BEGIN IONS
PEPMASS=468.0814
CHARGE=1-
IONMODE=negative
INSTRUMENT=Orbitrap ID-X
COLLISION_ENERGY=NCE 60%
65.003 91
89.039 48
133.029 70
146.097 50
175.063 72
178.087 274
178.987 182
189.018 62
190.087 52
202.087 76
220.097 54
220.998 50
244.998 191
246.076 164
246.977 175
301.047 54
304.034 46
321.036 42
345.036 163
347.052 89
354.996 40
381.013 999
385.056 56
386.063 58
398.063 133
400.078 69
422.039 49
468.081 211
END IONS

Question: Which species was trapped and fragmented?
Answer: [M-H]-
Question: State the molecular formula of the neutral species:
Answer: C22H19ClF3NO5
Question: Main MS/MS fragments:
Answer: 422.039 C20H12ClF3NO4-; 398.063 C21H11F3NO4-; 385.056 C20H10F3NO4-; 220.097 C12H14NO3-; 202.087 C12H12NO2-; 189.018 C10H5O4-; 178.987 C7H3ClF3-; 133.029 C8H5O2-
Question: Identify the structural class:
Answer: Flavonoids / Flavones
Question: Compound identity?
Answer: Voruciclib
Question: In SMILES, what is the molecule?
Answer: CN1CCC(c2c(O)cc(O)c3c(=O)cc(-c4ccc(C(F)(F)F)cc4Cl)oc23)C1CO
